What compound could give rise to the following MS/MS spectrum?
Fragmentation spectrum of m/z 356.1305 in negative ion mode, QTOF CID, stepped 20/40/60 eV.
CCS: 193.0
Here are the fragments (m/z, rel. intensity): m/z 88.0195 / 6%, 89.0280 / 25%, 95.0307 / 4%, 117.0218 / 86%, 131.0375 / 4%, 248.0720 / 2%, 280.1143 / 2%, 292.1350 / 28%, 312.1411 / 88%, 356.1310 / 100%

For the [M-H]- case the neutral comes to 356.1305 + 1.0073 = 357.1378 Da.
Taking C20H20FNO4 from the 69 candidates at 10 ppm (+0.4 ppm error, RDBE 11).
Key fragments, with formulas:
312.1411 C19H19FNO2-, loss of carbon dioxide (CO2)
131.0375 C8H5NO-, loss of C12H14FO3
117.0218 C7H3NO-, loss of C13H16FO3
95.0307 C6H4F-, loss of C14H15NO4
Assign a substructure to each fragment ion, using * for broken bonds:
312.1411 *c1ccc(C(=O)NCC2(c3ccccc3OC)CCC2)c(F)c1
95.0307 *c1ccc(*)c(F)c1
This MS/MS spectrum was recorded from COc1ccccc1C1(CNC(=O)c2ccc(C(=O)O)cc2F)CCC1, which has the formula C20H20FNO4.
Exact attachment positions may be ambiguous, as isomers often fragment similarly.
